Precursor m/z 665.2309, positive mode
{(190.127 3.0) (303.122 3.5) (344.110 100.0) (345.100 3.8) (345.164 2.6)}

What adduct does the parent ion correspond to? [2M+Na]+. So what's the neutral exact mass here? 321.1201. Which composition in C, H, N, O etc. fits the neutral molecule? C15H14F3N5. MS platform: Bruker timsTOF Pro 2. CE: 40 eV. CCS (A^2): 257.7.
